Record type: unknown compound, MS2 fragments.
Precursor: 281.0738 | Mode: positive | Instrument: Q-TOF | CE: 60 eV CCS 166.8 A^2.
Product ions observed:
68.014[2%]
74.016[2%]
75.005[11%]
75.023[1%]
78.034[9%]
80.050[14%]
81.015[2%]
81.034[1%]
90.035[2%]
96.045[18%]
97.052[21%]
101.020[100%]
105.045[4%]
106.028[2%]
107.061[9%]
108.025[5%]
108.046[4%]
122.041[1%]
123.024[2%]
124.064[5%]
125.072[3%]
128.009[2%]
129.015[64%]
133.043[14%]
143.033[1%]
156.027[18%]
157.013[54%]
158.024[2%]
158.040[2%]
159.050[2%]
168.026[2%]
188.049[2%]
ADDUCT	[M+H]+
FRAGMENTS	156.027 C7H4F2NO+, 129.015 C6H3F2O+, 108.025 C6H3FN+, 107.061 C6H7N2+, 105.045 C6H5N2+, 101.020 C5H3F2+, 78.034 C5H4N+
FORMULA	C13H10F2N2O3
RDBE	9
SMILES	Cc1cc(NC(=O)c2cc(F)c(O)c(F)c2)c[nH]c1=O
